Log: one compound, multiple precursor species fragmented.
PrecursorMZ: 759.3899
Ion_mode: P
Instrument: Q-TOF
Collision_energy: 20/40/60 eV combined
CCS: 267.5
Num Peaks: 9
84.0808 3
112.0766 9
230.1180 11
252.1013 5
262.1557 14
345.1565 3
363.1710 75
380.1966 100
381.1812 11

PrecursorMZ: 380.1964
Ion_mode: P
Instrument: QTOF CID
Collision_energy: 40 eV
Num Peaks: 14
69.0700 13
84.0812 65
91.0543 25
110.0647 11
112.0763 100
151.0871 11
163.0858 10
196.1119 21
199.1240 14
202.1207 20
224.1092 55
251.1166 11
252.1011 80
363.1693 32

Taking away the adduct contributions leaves 379.1913 from 759.3899 as [2M+H]+, 379.1891 from 380.1964 as [M+H]+.
formula: C22H25N3O3
fragments: from the [M+H]+ precursor, 363.1693 C22H23N2O3+; 202.1207 C13H16NO+; 112.0763 C6H10NO+; 91.0543 C7H7+; 84.0812 C5H10N+
smiles: Cc1ccc(C(N)=O)cc1NC(=O)C1CCCN(C(=O)Cc2ccccc2)C1
